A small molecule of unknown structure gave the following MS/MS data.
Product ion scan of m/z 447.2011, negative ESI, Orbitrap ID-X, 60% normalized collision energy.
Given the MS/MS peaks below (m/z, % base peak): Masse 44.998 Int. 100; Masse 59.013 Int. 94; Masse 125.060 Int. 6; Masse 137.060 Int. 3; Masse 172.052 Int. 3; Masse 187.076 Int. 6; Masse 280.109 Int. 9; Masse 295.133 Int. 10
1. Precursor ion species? [M+HCOO]-
2. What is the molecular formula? C23H30O6
3. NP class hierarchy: Terpenoids; Steroids; Pregnane steroids
4. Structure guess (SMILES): CC(=O)OCC(=O)C1(O)CCC2C3CCC4=CC(=O)C=CC4(C)C3C(O)CC21C
5. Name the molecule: prednisolone acetate
6. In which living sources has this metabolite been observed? Rehmannia glutinosa
